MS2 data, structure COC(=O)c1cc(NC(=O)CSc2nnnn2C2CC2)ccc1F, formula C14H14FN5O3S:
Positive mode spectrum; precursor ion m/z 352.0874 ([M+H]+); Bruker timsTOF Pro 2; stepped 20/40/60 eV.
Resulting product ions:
tall: 320.0617 [C13H11FN5O2S+],200.0180 [C8H7FNO2S+],167.9920,164.0149 [C8H3FNO2+],183.0255,237.0131,210.0023 [C9H5FNO2S+],140.9811. medium: 168.9988,122.0405 [C7H5FN+],154.0125 [C7H5FNS+],182.0616 [C9H9FNO2+],352.0888 [C14H15FN5O3S+],160.0974,150.0357 [C8H5FNO+],138.0353 [C7H5FNO+],139.9969,197.0370,168.0463 [C8H7FNO2+],123.0480.
Ion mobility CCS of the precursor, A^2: 181.2
